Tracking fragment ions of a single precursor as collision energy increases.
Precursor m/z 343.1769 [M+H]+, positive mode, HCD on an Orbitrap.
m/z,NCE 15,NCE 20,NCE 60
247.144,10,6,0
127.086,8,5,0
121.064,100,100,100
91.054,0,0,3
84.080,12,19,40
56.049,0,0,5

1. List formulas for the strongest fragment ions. 121.064 C8H9O+, 84.080 C5H10N+
2. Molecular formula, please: C18H22N4O3
3. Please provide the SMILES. COc1ccc(CNC(=O)N2CCCC(Oc3cnccn3)C2)cc1
